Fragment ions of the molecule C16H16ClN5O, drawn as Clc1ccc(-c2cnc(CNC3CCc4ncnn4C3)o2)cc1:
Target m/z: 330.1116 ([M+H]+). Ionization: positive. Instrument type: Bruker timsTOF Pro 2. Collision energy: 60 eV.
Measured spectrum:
**tall** 101.0389,102.0466,137.0156
**medium** 75.0232,110.9998,122.0717,138.9948
**short** 117.0579,125.0159,129.0449
